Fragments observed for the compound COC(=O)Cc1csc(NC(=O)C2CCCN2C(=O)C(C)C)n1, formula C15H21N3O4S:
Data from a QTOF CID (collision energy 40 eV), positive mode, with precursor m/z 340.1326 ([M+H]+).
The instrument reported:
HIGH [30-100%]: 70.0652 [C4H8N+]. MID [5-30%]: 140.1078 [C8H14NO+], 168.1024 [C9H14NO2+]. LOW [0-5%]: 113.0170 [C4H5N2S+], 173.0386.
CCS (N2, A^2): 179.4
